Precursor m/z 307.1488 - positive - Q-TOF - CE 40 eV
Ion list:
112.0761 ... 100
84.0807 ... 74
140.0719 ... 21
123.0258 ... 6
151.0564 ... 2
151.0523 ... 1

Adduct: [M+H]+
Formula: C16H22N2O2S
Smiles: c1ccccc1SC(C)CNC(=O)CN1CCCCC1=O
